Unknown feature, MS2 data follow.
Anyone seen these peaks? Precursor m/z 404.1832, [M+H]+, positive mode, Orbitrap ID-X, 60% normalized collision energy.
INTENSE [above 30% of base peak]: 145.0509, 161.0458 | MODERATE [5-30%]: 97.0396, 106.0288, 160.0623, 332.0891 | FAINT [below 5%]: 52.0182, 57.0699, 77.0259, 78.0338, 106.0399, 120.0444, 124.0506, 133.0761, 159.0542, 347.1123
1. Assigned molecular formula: C21H21N7O2
2. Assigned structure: CCc1cc(-c2nc(-c3cnc4cnccn34)no2)c2c(CC(C)(C)C)noc2n1
